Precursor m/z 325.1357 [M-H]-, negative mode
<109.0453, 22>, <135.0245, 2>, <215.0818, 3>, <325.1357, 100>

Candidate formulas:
C11H20F6N2O2 (+0.2 ppm), C19H19FN2O2 (-0.2 ppm), C14H22F4N2S (-3.1 ppm), C15H28Cl2O3 (+4.4 ppm); 22 CHNOPSFCl formulas within 5 ppm
Composition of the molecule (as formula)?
C19H19FN2O2
Give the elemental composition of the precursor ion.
C19H18FN2O2-
Major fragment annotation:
109.0453 C7H6F-
Equivalents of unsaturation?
11
Assigned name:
2-(4-fluorophenyl)-N-[4-(2-oxopiperidin-1-yl)phenyl]acetamide
Candidate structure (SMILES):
O=C(Cc1ccc(F)cc1)Nc1ccc(N2CCCCC2=O)cc1
Which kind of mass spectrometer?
Orbitrap ID-X
Which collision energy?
20% (normalized)
